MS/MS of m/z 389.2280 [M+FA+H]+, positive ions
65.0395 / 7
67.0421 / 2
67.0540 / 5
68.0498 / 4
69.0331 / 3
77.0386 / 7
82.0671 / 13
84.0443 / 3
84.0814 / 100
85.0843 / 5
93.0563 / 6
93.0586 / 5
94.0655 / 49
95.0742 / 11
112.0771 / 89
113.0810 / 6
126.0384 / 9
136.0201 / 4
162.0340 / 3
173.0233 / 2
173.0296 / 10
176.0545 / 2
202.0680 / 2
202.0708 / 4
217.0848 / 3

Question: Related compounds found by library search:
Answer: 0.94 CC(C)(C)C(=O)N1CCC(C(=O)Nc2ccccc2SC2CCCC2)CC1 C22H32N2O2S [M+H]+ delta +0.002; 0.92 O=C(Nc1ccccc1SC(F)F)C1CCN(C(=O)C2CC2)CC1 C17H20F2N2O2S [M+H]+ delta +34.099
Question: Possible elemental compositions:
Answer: C10H30N8O3S (-2.7 ppm), C18H31FN2OS (+3.3 ppm), C18H26N6O (-4.6 ppm), C10H28ClFN10 (-5.4 ppm), C19H32FO2P (+8.3 ppm); 28 CHNOPSFCl formulas within 10 ppm
Question: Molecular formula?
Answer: C18H26N6O
Question: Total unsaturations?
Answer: 9
Question: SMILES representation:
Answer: CC(NC(=O)NCc1cccc(CN2CCCC2)c1)c1nncn1C
Question: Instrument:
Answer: Bruker timsTOF Pro 2
Question: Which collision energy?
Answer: 60 eV
Question: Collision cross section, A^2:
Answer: 201.1
